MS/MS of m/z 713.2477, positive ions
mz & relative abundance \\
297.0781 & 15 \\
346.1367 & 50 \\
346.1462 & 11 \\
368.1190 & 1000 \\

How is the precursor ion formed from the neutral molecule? [2M+Na]+. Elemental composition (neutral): C18H17F2N3O2. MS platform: Bruker timsTOF Pro 2. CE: 40 eV. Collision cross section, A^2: 253.7.
